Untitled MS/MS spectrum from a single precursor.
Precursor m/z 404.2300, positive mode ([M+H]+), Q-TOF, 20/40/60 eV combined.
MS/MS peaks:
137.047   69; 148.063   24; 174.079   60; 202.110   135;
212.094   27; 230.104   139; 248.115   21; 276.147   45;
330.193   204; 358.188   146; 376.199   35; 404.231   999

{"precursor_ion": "C20H30N5O4+", "formula": "C20H29N5O4", "smiles": "CCOC(=O)C1CCCN(c2ncnc3c2ncn3CC(CO)C2CCOC2)C1"}
